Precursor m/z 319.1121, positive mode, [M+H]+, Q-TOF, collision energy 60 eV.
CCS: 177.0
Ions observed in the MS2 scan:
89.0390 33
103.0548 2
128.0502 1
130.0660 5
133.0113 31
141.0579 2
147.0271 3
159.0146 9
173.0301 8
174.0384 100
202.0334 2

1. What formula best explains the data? C16H18N2O3S
2. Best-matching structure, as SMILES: Cc1nc(-c2cccc(C(=O)N3CC(O)CC3CO)c2)cs1
